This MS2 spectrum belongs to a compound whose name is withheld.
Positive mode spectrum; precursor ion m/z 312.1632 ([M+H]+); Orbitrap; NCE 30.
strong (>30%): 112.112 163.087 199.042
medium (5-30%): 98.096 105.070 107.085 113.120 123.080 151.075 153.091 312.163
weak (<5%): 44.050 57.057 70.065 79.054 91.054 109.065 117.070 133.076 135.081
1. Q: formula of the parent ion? C16H26NO3S+
2. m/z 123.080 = C8H11O+
3. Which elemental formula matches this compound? C16H25NO3S
4. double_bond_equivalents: 5
5. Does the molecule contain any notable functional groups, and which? methoxy; sulfonamide; benzene ring; piperidine
6. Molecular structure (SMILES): Cc1cc(S(=O)(=O)N2CC(C)CC(C)C2)cc(C)c1OC
